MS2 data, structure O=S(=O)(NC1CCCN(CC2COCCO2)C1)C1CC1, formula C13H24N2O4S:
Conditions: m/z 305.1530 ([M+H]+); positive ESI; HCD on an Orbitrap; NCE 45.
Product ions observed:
m/z: 44.0495, ab: 0.07 / m/z: 57.0334, ab: 0.07 / m/z: 70.0650, ab: 0.05 / m/z: 84.0807, ab: 0.14 / m/z: 96.0807, ab: 0.08 / m/z: 98.0963, ab: 1.00 / m/z: 99.0440, ab: 0.05 / m/z: 111.0916, ab: 0.05 / m/z: 122.0964, ab: 0.05 / m/z: 184.1332, ab: 0.75 / m/z: 217.1005, ab: 0.31 / m/z: 305.1530, ab: 0.08
